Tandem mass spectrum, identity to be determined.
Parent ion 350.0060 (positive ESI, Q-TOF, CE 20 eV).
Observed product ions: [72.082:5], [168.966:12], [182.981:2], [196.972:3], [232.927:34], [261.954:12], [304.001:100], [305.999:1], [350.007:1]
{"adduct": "[M+H]+", "neutral_losses": "CH2O2 (formic acid (or H2O + CO)) to 304.001, C4H8O2 (C4H8O2) to 261.954", "formula": "C12H16BrNO4S", "smiles": "CCCN(CC(=O)O)S(=O)(=O)c1cccc(C)c1Br"}
